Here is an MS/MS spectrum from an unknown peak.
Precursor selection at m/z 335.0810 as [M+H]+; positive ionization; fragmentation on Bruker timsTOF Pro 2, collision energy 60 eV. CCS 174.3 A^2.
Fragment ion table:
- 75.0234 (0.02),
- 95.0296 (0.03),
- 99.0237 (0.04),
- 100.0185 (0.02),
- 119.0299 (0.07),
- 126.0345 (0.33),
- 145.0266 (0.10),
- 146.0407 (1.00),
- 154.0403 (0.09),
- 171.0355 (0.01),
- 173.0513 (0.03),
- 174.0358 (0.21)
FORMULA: C17H10F4N2O
SMILES: c1cnc2c(C(=O)Nc3ccc(C(F)(F)F)cc3)cc(F)cc2c1
